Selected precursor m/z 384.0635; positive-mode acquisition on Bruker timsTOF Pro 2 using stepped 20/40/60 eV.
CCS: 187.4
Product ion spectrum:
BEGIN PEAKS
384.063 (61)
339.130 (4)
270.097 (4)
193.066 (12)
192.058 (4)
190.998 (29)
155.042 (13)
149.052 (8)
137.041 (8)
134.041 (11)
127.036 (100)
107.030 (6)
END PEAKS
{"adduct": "[M+H]+", "formula": "C16H12F3N3O3S", "smiles": "Cc1ccc(F)cc1-c1nnc(NS(=O)(=O)c2cccc(C(F)F)c2)o1"}
